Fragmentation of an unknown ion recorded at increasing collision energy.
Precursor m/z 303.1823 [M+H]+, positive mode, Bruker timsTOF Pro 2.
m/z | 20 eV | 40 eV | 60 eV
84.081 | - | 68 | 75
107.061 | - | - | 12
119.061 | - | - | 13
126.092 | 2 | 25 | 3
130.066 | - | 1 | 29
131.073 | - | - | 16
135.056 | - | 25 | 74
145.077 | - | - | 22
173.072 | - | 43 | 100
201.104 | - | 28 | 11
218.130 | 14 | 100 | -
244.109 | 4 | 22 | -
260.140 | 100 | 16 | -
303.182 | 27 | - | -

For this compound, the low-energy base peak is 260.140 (C14H18N3O2+) and the high-energy base peak is 173.072 (C10H9N2O+).
- Major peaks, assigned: 260.140 C14H18N3O2+, 244.109 C13H14N3O2+, 218.130 C12H16N3O+, 201.104 C12H13N2O+, 173.072 C10H9N2O+, 145.077 C9H9N2+, 135.056 C7H7N2O+, 126.092 C7H12NO+
- Molecular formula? C16H22N4O2
- Connectivity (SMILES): CC(N)CC(=O)N1CCC(n2c(=O)[nH]c3ccccc32)CC1
